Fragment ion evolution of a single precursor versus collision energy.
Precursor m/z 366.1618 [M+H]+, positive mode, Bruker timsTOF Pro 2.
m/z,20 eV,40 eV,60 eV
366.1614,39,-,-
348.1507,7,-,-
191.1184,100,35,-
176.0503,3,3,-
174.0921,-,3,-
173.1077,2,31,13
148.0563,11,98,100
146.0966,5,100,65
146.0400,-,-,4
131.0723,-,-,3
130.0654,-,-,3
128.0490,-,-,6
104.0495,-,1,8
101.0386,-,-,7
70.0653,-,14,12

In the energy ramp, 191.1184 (C11H15N2O+) starts as the base peak and 148.0563 (C9H7FN+) ends as it.
Which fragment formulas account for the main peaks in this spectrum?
191.1184 C11H15N2O+, 173.1077 C11H13N2+, 148.0563 C9H7FN+, 146.0966 C10H12N+, 70.0653 C4H8N+
Deduce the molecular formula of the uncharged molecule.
C21H20FN3O2
Which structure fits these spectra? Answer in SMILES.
c1(CC(=O)NC2CCCN(c3ccccc3)C2=O)c[nH]c2ccc(F)cc12
